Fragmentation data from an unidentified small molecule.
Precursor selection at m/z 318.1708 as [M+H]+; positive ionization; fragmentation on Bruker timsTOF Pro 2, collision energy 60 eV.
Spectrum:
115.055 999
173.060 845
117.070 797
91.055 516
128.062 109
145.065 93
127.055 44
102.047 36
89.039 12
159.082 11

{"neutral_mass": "317.1627", "precursor_ion": "C18H24NO4+", "fragments": "173.060 C11H9O2+; 117.070 C9H9+; 115.055 C9H7+", "formula": "C18H23NO4", "rdbe": "8", "groups": "amide; alcohol; methoxy; benzene ring; piperidine; furan", "smiles": "COCC1(O)CCN(C(=O)c2oc3c(C)cccc3c2C)CC1"}
